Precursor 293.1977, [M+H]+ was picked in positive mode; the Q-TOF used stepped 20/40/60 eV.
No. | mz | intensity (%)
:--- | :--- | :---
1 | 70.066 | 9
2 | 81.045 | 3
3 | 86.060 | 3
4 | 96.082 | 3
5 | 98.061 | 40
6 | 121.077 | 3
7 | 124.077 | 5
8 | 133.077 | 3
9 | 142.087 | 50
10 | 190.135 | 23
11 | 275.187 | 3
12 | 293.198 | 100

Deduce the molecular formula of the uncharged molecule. C15H24N4O2. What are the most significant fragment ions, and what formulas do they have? 190.135 C11H16N3+; 142.087 C7H12NO2+; 98.061 C5H8NO+. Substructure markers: 70.066 = pyrrolinium (proline/pyrrolidine immonium). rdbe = 6. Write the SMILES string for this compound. O=C1CCCN1CC(O)CN1CCCC(c2ccn[nH]2)C1.
